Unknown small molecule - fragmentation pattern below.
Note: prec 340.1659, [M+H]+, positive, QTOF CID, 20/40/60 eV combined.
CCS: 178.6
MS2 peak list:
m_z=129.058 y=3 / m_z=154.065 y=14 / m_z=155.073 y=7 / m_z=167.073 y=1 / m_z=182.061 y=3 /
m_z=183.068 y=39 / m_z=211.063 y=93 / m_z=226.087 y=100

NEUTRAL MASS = 339.1583
PRECURSOR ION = C19H22N3O3+
FRAGMENTS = 226.087 C14H12NO2+; 211.063 C13H9NO2+; 183.068 C12H9NO+; 155.073 C11H9N+; 154.065 C11H8N+; 129.058 C9H7N+
FORMULA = C19H21N3O3
RDBE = 11
GROUPS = amide, lactam, methoxy, aniline nitrogen, benzene ring
SMILES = COc1ccccc1Nc1ccccc1C(=O)NC1CCN(C)C1=O
